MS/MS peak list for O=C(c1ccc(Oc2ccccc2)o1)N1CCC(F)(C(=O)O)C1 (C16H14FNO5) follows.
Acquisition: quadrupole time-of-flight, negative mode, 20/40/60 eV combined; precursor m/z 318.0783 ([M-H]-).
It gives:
# mass/charge | Abundance | Annotation
318.0786 | 92 | C16H13FNO5-
298.0720 | 35 | C16H12NO5-
274.0896 | 61 | C15H13FNO3-
254.0825 | 100 | C15H12NO3-
202.0500 | 6 | C11H8NO3-
180.0471 | 34 | C9H7FNO2-
160.0405 | 14 | C9H6NO2-
93.0351 | 62 | C6H5O-
65.0045 | 37 | 
CCS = 172.1
